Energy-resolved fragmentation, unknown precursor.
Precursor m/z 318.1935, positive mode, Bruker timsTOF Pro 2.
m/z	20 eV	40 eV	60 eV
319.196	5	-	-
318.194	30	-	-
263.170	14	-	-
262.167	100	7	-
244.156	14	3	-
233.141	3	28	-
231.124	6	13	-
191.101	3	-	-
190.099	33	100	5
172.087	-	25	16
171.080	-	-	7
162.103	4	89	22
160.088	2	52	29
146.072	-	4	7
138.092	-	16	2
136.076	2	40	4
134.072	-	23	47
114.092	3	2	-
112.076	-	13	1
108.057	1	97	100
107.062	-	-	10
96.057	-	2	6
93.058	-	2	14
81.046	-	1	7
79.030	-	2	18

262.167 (C13H20N5O+) rules the low-energy spectrum, and 108.057 (C5H6N3+) rules the high-energy one.
{"adduct": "[M+H]+", "fragments": "262.167 C13H20N5O+, 244.156 C13H18N5+, 233.141 C12H17N4O+, 231.124 C12H15N4O+, 190.099 C10H12N3O+, 172.087 C10H10N3+, 162.103 C9H12N3+, 160.088 C9H10N3+", "formula": "C16H23N5O2", "smiles": "CCC(=O)N1CCN(C(=O)C2CCN(c3cnccn3)CC2)C1"}
